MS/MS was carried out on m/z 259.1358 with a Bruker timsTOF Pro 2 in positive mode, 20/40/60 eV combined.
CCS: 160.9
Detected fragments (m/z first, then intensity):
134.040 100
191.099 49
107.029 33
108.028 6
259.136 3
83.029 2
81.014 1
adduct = [M+H]+
formula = C14H15FN4
name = 3-fluoro-4-({[1-(1H-pyrazol-1-yl)propan-2-yl]amino}methyl)benzonitrile
smiles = CC(Cn1cccn1)NCc1ccc(C#N)cc1F
